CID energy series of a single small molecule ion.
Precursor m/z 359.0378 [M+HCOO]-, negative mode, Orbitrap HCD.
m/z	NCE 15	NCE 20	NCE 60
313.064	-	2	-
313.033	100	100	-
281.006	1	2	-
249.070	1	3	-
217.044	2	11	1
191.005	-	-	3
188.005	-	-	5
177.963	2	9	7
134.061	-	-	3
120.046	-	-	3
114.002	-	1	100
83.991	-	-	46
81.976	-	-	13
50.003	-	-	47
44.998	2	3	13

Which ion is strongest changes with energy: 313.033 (C12H13N2O4S2-) at the low end, 114.002 (C4H4NOS-) at the high end.
- Major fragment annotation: 313.033 C12H13N2O4S2-; 114.002 C4H4NOS-; 83.991 C3H2NS-; 81.976 C3NS-
- From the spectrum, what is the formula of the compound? C12H14N2O4S2
- Write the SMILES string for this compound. CCN(c1cccc(O)c1)S(=O)(=O)c1csnc1OC
